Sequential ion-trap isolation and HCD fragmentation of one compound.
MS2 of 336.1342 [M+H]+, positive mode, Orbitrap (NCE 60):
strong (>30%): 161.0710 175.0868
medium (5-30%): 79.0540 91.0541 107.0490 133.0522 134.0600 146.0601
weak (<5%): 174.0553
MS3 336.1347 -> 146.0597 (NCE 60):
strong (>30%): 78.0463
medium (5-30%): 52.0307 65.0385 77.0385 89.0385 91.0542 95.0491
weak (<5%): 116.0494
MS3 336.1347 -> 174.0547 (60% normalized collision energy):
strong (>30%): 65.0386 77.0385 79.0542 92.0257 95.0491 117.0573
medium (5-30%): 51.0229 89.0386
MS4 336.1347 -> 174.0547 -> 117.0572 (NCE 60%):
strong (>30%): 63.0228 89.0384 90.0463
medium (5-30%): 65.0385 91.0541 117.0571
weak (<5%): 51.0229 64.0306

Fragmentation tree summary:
C19H18N3O3+ -(C10H10N2O2)-> C9H8NO+
C19H18N3O3+ -(C9H10N2O)-> C10H8NO2+ -(C2HO2)-> C8H7N+
{"formula": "C19H17N3O3", "smiles": "COc1ccccc1-c1cc(CNc2nc3cc(C)ccc3o2)on1"}
